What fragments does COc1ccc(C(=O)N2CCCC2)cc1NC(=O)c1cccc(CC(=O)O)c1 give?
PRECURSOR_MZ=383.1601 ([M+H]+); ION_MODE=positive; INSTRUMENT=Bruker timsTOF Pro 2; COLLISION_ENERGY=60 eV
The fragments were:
BIG PEAKS [> 30 %]: 163.041,79.055,135.045,89.039,77.039 | MID-SIZE PEAKS [5–30 %]: 117.034,107.049,119.049
